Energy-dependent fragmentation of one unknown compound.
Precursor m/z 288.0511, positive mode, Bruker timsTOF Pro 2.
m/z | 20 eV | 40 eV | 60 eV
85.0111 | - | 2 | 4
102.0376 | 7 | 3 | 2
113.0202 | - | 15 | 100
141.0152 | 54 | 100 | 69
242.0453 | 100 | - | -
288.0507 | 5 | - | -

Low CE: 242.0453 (C11H10F2NOS+) most intense. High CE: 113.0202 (C6H3F2+) most intense.
{"adduct": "[M+H]+", "fragments": "242.0453 C11H10F2NOS+, 141.0152 C7H3F2O+, 113.0202 C6H3F2+", "formula": "C12H11F2NO3S", "name": "3-(2,5-difluorobenzamido)thiolane-3-carboxylic acid", "smiles": "O=C(NC1(C(=O)O)CCSC1)c1cc(F)ccc1F"}
